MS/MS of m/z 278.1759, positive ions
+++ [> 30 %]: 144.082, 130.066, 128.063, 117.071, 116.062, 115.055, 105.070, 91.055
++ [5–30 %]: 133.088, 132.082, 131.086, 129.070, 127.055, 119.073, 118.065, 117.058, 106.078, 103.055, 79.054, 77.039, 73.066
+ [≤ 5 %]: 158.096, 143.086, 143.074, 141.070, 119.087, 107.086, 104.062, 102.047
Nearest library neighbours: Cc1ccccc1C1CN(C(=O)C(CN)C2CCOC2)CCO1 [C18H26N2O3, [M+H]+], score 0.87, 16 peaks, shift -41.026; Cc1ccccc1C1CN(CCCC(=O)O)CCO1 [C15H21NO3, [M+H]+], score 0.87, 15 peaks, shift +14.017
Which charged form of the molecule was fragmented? [M+H]+
Composition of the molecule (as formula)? C16H23NO3
Indicative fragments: 91.055 = benzyl/tropylium
Structure, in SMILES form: Cc1ccccc1C1CN(C(=O)C(C)(C)CO)CCO1
MS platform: Bruker timsTOF Pro 2
Energy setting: 60 eV
CCS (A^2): 167.2
